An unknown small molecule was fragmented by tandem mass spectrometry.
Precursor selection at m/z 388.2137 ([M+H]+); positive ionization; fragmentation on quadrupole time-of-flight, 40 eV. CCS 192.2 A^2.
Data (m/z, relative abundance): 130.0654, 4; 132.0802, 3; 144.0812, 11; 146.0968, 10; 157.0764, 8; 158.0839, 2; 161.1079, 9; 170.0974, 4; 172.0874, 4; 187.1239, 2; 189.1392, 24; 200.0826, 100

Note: [M+H]+ assumed; M = 388.2137 - 1.0073 = 387.2064 Da.
Entry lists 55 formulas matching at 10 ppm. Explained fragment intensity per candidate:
C23H25N5O +1.3 ppm, 94%
C20H26FN5O2 -1.6 ppm, 96%
C21H30N3O2P -2.9 ppm, 97%
C22H30ClN3O -3.4 ppm, 94%
Tie-break: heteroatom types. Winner C23H25N5O (+1.3 ppm, RDBE 14); runner-up C21H30N3O2P needs more element kinds.
The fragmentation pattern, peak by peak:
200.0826 C11H10N3O+, loss of C12H16N2
189.1392 C12H17N2+, loss of C11H9N3O
172.0874 C10H10N3+, loss of C13H16N2O
170.0974 C12H12N+, loss of C11H14N4O
161.1079 C10H13N2+, loss of C13H13N3O
157.0764 C10H9N2+, loss of C13H17N3O
146.0968 C10H12N+, loss of C13H14N4O
144.0812 C10H10N+, loss of C13H16N4O
130.0654 C9H8N+, loss of C14H18N4O
Fragment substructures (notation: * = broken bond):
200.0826 *C(=O)Nc1cnn(-c2ccccc2)c1C
189.1392 *N1CCCN2c3ccccc3CC2C1
172.0874 *Nc1cnn(-c2ccccc2)c1C
170.0974 *CCCN1c2ccccc2CC1C*
Everything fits N-(5-methyl-1-phenyl-1H-pyrazol-4-yl)-1H,2H,3H,4H,5H,11H,11aH-[1,4]diazepino[1,2-a]indole-2-carboxamide, C23H25N5O, SMILES Cc1c(NC(=O)N2CCCN3c4ccccc4CC3C2)cnn1-c1ccccc1.
